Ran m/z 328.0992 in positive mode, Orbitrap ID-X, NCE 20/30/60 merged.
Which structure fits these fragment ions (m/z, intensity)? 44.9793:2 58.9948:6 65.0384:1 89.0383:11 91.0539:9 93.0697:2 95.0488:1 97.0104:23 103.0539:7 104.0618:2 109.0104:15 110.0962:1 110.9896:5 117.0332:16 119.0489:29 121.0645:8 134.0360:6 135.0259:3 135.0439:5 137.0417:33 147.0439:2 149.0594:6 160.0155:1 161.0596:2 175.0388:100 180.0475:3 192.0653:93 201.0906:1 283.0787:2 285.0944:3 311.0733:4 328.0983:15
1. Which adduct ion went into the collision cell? [M+H]+
2. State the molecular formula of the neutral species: C18H17NO3S
3. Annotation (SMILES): COc1cccc2cc(C(=O)NCC3(c4ccsc4)CC3)oc12
